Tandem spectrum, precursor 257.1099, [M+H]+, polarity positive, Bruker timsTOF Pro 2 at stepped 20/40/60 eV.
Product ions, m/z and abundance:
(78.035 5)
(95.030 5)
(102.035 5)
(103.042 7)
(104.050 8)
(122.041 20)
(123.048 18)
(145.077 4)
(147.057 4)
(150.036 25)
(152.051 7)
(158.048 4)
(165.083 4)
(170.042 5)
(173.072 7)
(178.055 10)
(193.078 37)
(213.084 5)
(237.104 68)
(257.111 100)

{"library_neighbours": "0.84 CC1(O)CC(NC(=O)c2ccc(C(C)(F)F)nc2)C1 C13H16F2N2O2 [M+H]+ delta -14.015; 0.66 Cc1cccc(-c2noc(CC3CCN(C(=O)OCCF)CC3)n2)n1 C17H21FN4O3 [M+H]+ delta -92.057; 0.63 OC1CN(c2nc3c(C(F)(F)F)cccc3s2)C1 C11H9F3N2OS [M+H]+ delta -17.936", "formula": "C12H14F2N2O2", "fragments": "237.104 C12H14FN2O2+; 170.042 C8H6F2NO+; 152.051 C8H7FNO+; 123.048 C7H6FN+; 103.042 C7H5N+", "neutral_losses": "FH (hydrogen fluoride) to 237.104", "groups": "amide; alcohol; pyridine", "smiles": "C1(O)CC(NC(=O)c2ccc(C(C)(F)F)nc2)C1"}
